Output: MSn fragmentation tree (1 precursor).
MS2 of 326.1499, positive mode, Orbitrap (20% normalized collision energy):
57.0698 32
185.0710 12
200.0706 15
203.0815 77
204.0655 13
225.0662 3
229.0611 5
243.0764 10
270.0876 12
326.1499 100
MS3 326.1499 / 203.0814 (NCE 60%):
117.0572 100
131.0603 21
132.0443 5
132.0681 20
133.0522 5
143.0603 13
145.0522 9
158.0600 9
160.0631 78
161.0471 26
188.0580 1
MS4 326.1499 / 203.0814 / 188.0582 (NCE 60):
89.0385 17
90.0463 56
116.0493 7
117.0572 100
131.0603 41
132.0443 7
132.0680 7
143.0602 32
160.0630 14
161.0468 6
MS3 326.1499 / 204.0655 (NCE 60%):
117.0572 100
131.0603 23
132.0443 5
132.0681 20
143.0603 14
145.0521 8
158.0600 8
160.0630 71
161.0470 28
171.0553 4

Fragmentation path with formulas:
C18H20N3O3+, minus C7H9NO gives C11H11N2O2+, minus CH3 gives C10H8N2O2+
{"adduct": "[M+H]+", "formula": "C18H19N3O3", "smiles": "COc1ccc2nccc(C(=O)Nc3cc(C(C)(C)C)no3)c2c1", "name": "N-(3-tert-butyl-1,2-oxazol-5-yl)-6-methoxyquinoline-4-carboxamide"}
